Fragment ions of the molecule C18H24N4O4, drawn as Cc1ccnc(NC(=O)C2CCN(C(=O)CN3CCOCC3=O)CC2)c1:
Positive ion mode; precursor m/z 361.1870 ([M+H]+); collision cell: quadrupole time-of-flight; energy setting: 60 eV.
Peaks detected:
Ion m/z	Relative intensity	annotation
84.081	95	C5H10N+
86.060	999	C4H8NO+
92.050	69	C6H6N+
94.066	24	C6H8N+
109.077	387	C6H9N2+
112.076	90	C6H10NO+
114.056	296	C5H8NO2+
CCS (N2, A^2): 181.3
